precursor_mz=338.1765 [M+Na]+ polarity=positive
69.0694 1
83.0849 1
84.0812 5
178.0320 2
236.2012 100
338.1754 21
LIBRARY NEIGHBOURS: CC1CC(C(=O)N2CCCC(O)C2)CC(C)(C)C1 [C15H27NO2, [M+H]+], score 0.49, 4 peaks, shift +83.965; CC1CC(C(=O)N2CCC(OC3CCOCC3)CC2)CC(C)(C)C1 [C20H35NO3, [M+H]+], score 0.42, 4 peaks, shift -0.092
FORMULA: C16H29NO3S
FRAGMENTS: 236.2012 C15H26NO+, 84.0812 C5H10N+
NAME: (2R)-2-(methanesulfonylmethyl)-1-(3,3,5-trimethylcyclohexanecarbonyl)pyrrolidine
SMILES: CC1CC(C(=O)N2CCCC2CS(C)(=O)=O)CC(C)(C)C1
INSTRUMENT: Bruker timsTOF Pro 2
COLLISION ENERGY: 40 eV
CCS: 186.5
